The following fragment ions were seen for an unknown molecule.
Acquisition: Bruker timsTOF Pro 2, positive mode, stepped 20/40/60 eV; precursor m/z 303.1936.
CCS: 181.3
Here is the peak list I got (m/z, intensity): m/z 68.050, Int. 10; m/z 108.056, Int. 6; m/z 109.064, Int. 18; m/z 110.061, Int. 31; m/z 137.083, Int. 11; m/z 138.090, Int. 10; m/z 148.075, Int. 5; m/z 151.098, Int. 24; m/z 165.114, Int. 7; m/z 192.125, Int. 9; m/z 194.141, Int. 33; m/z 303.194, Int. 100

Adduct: [M+H]+
Formula: C15H22N6O
Smiles: Cc1cc(N2CCN(Cc3c(C)noc3C)CC2)nc(N)n1
